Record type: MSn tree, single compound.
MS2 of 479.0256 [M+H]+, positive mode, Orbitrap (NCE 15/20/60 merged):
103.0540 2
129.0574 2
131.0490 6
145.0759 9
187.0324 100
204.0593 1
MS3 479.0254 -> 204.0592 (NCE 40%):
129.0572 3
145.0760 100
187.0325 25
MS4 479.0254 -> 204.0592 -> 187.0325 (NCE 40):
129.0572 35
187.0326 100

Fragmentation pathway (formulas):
C21H18Cl3N4OS+ -(C11H8Cl3NO)-> C10H10N3S+ -(H3N)-> C10H7N2S+
{"formula": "C21H17Cl3N4OS", "class": "Phenylpropanoids and polyketides > Cinnamic acids and derivatives > Cinnamic acid amides", "smiles": "O=C(C=Cc1ccccc1)NC(NC(=S)Nc1cccc2cccnc12)C(Cl)(Cl)Cl", "name": "salubrinal"}
